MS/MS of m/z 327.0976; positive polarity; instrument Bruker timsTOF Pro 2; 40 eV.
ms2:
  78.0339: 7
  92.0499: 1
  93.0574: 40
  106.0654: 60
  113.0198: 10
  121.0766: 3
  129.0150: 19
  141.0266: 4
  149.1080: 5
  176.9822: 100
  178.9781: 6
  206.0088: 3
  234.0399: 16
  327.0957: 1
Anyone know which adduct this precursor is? [M+H]+. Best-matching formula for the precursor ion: C15H17F2N2O2S+. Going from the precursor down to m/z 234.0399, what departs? C6H7N. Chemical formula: C15H16F2N2O2S. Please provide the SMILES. CCN(CCc1ccccn1)S(=O)(=O)c1c(F)cccc1F.
